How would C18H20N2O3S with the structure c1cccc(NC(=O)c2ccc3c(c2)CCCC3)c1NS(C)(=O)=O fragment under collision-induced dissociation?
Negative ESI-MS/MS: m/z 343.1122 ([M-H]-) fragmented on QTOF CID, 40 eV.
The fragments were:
265.1344:100 "C17H17N2O-";247.1242:63 "C17H15N2-";78.9861:47 "CH3O2S-";133.0408:34 "C7H5N2O-";63.9626:6 "O2S-";
343.1125:5 "C18H19N2O3S-";264.1265:2 "C17H16N2O-"
Collision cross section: 187.2
